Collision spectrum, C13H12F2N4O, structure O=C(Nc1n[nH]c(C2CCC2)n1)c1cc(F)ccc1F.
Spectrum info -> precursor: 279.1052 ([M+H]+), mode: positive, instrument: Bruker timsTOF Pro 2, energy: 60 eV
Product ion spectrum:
Dominant [over 30%]: 113.020 [C6H3F2+]	141.016 [C7H3F2O+] | Intermediate [5 to 30%]: 125.020 [C7H3F2+]	140.031 [C7H4F2N+]	180.037	233.064 [C11H7F2N4+] | Minor [up to 5%]: 101.020	120.025 [C7H3FN+]	152.031
